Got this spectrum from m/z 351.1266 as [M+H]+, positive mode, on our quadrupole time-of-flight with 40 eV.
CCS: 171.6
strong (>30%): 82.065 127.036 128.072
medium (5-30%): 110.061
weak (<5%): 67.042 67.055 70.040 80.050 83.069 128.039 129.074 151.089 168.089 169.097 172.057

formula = C16H16F2N4O3
smiles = O=C(Cc1cc(F)ccc1F)NC1CC(C(=O)O)CC1n1ccnn1
